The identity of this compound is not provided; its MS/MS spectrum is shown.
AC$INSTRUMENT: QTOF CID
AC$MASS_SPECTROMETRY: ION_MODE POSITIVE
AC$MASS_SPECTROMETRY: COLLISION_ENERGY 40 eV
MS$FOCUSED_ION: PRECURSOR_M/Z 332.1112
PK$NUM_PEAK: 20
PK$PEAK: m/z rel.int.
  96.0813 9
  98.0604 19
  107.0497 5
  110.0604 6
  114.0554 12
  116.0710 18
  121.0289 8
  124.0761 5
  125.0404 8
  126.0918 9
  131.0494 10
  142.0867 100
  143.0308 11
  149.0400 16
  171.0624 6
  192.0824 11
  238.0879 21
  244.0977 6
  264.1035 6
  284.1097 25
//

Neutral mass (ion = [M+H]+): 332.1112 - 1.0073 = 331.1039 Da.
65 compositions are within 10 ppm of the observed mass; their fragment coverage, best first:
C11H15F2N7OS +3.7 ppm, 100%
C18H15F2NO3 +5.8 ppm, 100%
C15H16F3NO4 +2.4 ppm, 98%
Peak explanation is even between C15H16F3NO4 and C18H15F2NO3. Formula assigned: C15H16F3NO4 (+2.4 ppm, RDBE 7).
Annotated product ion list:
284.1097 C14H16F2NO3+, loss of CHFO
149.0400 C9H6FO+, loss of C6H11F2NO3
142.0867 C7H12NO2+, loss of C8H5F3O2
116.0710 C5H10NO2+, loss of C10H7F3O2
98.0604 C5H8NO+, loss of C10H9F3O3
These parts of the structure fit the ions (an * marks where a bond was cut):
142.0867 *OC(C)C(=O)N1CCC(*)C1
116.0710 *N1CCC(C(=O)O)C1
The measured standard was 1-{2-[2-(trifluoromethyl)phenoxy]propanoyl}pyrrolidine-3-carboxylic acid (C15H16F3NO4), SMILES CC(Oc1ccccc1C(F)(F)F)C(=O)N1CCC(C(=O)O)C1.
